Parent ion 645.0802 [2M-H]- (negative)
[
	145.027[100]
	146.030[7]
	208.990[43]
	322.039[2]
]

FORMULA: C12H12F3NO4S
SMILES: O=C(O)C1CCCN1S(=O)(=O)c1ccccc1C(F)(F)F
INSTRUMENT: Bruker timsTOF Pro 2
COLLISION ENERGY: 60 eV
CCS: 220.0
